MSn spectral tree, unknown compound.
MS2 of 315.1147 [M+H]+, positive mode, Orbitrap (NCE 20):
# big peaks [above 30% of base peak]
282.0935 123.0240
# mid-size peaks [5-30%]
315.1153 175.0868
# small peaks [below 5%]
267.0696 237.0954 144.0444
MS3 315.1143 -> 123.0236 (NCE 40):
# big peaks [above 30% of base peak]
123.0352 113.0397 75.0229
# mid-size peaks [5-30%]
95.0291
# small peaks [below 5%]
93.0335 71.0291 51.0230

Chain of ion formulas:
C17H16FN2O3+ -(C10H12N2O2)-> C7H4FO+
FORMULA	C17H15FN2O3
SMILES	Cn1cc(C=CC(=O)c2cccc(F)c2)cc1C=CC(=O)NO
